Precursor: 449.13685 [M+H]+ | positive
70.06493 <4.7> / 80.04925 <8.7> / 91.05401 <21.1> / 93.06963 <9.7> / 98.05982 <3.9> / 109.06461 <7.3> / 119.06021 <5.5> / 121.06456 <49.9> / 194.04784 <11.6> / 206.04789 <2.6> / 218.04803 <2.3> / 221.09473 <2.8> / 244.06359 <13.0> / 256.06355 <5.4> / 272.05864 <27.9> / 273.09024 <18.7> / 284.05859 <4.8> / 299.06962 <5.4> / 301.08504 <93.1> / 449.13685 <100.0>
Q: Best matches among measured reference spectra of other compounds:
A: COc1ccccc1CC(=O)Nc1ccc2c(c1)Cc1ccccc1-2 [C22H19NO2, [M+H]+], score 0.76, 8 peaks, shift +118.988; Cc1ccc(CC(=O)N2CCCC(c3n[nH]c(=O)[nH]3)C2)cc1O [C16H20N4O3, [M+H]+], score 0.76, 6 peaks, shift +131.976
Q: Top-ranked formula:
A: C24H21ClN4O3
Q: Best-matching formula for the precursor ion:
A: C24H22ClN4O3+
Q: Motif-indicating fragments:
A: 91.05401 = benzyl/tropylium
Q: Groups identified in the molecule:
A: amide; methoxy; benzene ring; pyrazole; pyrimidine; aryl chloride
Q: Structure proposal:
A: COc1ccccc1CC(=O)N1CCc2c(nc3cc(-c4ccccc4Cl)[nH]n3c2=O)C1
Q: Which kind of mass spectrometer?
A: Orbitrap ID-X
Q: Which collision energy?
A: NCE 20/45/60 merged
